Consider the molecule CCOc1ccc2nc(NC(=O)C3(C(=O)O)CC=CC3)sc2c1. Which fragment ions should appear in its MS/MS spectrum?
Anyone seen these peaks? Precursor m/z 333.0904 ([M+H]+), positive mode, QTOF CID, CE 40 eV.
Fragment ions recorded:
INTENSE (30-100%): m/z 193.0070 [C8H5N2O2S+], 221.0385 [C10H9N2O2S+]
MODERATE (5-30%): m/z 195.0590 [C9H11N2OS+], 223.0353
FAINT (0-5%): m/z 165.0119 [C7H5N2OS+], 165.9961, 167.0274 [C7H7N2OS+], 195.0039
Ion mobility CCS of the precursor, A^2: 178.8
